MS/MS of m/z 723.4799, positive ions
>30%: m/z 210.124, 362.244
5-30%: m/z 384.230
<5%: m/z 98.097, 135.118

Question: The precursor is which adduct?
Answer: [2M+H]+
Question: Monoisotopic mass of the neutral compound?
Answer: 361.2365
Question: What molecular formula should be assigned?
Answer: C20H31N3O3
Question: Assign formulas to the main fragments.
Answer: 362.244 C20H32N3O3+; 210.124 C10H16N3O2+; 135.118 C10H15+; 98.097 C6H12N+
Question: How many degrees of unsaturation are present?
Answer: 7
Question: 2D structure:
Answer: CC1C(NC(=O)c2ccon2)CCCN1C(=O)CCCC1CCCCC1
Question: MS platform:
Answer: Bruker timsTOF Pro 2
Question: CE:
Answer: stepped 20/40/60 eV
Question: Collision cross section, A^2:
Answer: 283.2
